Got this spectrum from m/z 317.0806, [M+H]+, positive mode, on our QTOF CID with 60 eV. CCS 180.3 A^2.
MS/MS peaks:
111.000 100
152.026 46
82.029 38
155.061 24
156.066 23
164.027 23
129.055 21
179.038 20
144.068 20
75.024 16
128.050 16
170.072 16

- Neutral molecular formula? C15H13ClN4O2
- Elucidated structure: Cc1cc(C(=O)Nc2cnn(-c3cccc(Cl)c3)c2C)on1
